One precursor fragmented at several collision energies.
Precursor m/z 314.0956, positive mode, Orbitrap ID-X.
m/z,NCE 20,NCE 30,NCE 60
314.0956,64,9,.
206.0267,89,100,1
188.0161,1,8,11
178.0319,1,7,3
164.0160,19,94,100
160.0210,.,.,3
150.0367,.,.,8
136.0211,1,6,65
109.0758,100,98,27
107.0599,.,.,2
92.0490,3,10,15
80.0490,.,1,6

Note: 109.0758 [C6H9N2+] is the top peak at low CE, replaced by 164.0160 [C8H6NOS+] once the energy is high.
{"adduct": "[M+H]+", "fragments": "206.0267 C10H8NO2S+; 188.0161 C10H6NOS+; 164.0160 C8H6NOS+; 136.0211 C7H6NS+; 109.0758 C6H9N2+; 92.0490 C6H6N+", "formula": "C16H15N3O2S", "smiles": "O=C(CC1Sc2ccccc2NC1=O)NCc1cccnc1"}
